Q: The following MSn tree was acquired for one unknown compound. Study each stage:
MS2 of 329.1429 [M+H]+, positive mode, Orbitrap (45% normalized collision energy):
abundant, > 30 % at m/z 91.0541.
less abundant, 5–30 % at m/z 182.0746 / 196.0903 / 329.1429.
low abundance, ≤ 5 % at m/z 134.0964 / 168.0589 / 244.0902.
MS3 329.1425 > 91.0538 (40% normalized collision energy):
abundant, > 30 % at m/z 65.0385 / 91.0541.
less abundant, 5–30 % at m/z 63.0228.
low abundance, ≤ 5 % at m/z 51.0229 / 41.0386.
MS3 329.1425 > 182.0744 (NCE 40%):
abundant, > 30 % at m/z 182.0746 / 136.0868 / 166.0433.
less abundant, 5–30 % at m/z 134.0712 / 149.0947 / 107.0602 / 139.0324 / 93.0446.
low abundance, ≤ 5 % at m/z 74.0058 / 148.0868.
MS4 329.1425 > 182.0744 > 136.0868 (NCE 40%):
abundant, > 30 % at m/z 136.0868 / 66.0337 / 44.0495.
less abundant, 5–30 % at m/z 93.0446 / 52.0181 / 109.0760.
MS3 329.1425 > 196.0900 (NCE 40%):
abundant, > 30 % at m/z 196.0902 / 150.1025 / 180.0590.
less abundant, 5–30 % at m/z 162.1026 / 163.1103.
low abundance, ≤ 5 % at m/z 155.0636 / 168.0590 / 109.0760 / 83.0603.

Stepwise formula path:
C17H21N4OS+ -(C10H14N4OS)-> C7H7+
C17H21N4OS+ -(C9H9NO)-> C8H12N3S+ -(CH2S)-> C7H10N3+
C17H21N4OS+ -(C8H7NO)-> C9H14N3S+
Formula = C17H20N4OS
Smiles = c1cccc(CN2CCN(c3cc(C)nc(SC)n3)CC2=O)c1
